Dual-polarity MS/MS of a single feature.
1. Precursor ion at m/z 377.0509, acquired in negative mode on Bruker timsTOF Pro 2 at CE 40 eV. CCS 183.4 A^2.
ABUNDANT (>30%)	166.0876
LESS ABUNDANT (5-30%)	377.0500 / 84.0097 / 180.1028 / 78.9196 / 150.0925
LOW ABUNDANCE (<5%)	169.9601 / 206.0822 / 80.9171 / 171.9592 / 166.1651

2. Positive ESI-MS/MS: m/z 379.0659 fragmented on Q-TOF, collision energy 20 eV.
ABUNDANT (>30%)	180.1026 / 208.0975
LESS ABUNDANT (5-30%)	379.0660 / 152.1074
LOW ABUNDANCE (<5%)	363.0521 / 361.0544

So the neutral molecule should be 378.0582 from 377.0509 as [M-H]-, 378.0586 from 379.0659 as [M+H]+.
1. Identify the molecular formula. C17H19BrN2O3
2. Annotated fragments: from the [M-H]- precursor, 180.1028 C10H14NO2-; 166.0876 C9H12NO2-; 150.0925 C9H12NO-; 84.0097 C3H2NO2-; 78.9196 Br-
3. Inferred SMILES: O=C(CN1C(=O)CC2(CCCCC2)C1=O)Nc1cccc(Br)c1
